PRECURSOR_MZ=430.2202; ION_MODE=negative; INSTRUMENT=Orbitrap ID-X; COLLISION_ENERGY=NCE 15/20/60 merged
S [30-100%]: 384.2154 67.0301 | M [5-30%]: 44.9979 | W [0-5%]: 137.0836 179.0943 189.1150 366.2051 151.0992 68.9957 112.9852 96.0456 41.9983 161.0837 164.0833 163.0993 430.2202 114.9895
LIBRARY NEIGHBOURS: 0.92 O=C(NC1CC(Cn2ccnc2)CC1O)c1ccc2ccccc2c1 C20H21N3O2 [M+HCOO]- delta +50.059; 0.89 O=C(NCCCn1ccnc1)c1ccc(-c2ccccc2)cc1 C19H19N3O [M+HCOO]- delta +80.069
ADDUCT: [M+HCOO]-
NEUTRAL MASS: 385.2226
CANDIDATE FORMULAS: C24H29F2NO (+0.7 ppm), C17H37FNO3PS (+1.1 ppm), C19H27N7O2 (-1.6 ppm), C14H27F4N7O (+1.8 ppm), C17H26F3N7 (+4.7 ppm); 26 CHNOPSFCl formulas within 5 ppm
FORMULA: C19H27N7O2
FRAGMENTS: 384.2154 C19H26N7O2-, 179.0943 C8H11N4O-, 137.0836 C6H9N4-, 67.0301 C3H3N2-
NEUTRAL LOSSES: CH2O2 (formic acid from the adduct) to 384.2154
SMILES: c1(N2CC(O)CC2CNC(=O)C2CC(n3ccnc3)C2)cc(N(C)C)ncn1
